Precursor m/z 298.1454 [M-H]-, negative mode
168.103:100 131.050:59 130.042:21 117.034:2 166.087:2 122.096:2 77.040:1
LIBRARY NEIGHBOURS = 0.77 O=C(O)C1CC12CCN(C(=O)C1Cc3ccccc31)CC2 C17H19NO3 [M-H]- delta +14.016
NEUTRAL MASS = 299.1521
CANDIDATE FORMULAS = C11H27ClN3O2P (-0.9 ppm), C18H21NO3 (+1.8 ppm), C15H22FNO4 (-2.0 ppm), C8H22FN7O2S (-4.3 ppm), C12H22N5O2P (+5.2 ppm); 26 CHNOPSFCl formulas within 10 ppm
FORMULA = C18H21NO3
SMILES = O=C(O)C1CC2CCCCC2N1C(=O)C1Cc2ccccc21
INSTRUMENT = Bruker timsTOF Pro 2
COLLISION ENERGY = 60 eV
CCS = 176.4
